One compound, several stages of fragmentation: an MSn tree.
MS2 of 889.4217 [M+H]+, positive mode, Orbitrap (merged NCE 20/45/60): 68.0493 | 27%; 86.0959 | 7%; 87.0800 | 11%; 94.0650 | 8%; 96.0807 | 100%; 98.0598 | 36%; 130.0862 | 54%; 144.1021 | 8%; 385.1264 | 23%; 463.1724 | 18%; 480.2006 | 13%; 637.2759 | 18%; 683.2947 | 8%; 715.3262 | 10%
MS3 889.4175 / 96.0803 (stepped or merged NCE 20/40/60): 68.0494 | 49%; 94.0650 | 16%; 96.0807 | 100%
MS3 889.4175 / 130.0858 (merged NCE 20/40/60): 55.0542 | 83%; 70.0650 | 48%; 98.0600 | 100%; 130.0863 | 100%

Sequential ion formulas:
C49H55F2N8O6+, minus C43H45F2N7O6 gives C6H10N+
C49H55F2N8O6+, minus C43H43F2N7O4 gives C6H12NO2+
1. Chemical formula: C49H54F2N8O6
2. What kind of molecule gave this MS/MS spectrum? Benzenoids / Fluorenes
3. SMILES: COC(=O)NC(C(=O)N1CC2(CC2)CC1c1ncc(-c2ccc3c(c2)C(F)(F)c2cc(-c4ccc5nc(C6C7CCC(C7)N6C(=O)C(NC(=O)OC)C(C)C)[nH]c5c4)ccc2-3)[nH]1)C(C)C
4. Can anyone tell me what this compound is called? Ledipasvir
